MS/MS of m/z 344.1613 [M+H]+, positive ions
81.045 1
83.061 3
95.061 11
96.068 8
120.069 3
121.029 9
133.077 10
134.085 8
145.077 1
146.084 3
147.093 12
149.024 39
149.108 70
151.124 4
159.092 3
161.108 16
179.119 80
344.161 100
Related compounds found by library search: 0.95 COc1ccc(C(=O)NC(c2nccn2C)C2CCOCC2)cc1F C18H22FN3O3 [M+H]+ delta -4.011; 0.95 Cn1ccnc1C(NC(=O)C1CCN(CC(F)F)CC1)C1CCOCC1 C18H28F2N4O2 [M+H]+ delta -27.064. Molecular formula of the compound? C18H21N3O4. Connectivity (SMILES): Cn1ccnc1C(NC(=O)c1ccc2c(c1)OCO2)C1CCOCC1. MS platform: Bruker timsTOF Pro 2. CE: stepped 20/40/60 eV. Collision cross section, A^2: 185.0.
